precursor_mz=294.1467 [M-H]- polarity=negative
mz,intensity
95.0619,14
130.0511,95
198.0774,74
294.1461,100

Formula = C14H21N3O4
Precursor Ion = C14H20N3O4-
Smiles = Cc1cc(C)n(C(C)CC(=O)N2CCOC(C(=O)O)C2)n1
Instrument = Bruker timsTOF Pro 2
Collision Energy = 20 eV
Ccs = 170.6
